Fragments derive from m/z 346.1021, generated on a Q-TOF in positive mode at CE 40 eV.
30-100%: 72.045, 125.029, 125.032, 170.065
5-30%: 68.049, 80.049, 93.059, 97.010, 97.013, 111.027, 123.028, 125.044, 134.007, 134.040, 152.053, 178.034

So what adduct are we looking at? [M+H]+. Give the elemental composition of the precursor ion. C17H17FN3O2S+. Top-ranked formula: C17H16FN3O2S. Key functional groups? nitrile; urea; benzene ring; morpholine; thiophene; aryl fluoride. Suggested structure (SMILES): N#Cc1ccc(F)c(CNC(=O)N2CCOC(c3ccsc3)C2)c1. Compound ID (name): N-[(5-cyano-2-fluorophenyl)methyl]-2-(thiophen-3-yl)morpholine-4-carboxamide.
